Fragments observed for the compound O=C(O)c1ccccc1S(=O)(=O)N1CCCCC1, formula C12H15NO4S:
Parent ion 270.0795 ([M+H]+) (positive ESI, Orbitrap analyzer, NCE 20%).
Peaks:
252.0684: 100 <C12H14NO3S+>;
184.9902: 15 <C7H5O4S+>;
69.0697: 12 <C5H9+>;
184.0063: 10 <C7H6NO3S+>;
196.0062: 9 <C8H6NO3S+>;
168.9954: 5 <C7H5O3S+>;
270.0792: 5 <C12H16NO4S+>;
86.0963: 4 <C5H12N+>
